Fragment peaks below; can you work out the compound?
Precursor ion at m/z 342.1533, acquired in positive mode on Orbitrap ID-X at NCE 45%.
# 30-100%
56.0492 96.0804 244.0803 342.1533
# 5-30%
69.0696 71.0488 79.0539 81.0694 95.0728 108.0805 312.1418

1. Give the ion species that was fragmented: [M+H]+
2. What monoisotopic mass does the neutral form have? 341.1463
3. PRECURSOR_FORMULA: C15H19F3N5O+
4. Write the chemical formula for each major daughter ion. 244.0803 C9H9F3N5+; 96.0804 C6H10N+; 56.0492 C3H6N+
5. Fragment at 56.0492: C3H6N+
6. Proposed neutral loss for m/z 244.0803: C6H10O
7. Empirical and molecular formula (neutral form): C15H18F3N5O
8. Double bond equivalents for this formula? 8
9. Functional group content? aniline nitrogen; piperidine; trifluoromethyl
10. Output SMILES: n1c(N2CCC3(CCO3)CC2)c(C)c(C)c2nnc(C(F)(F)F)n12
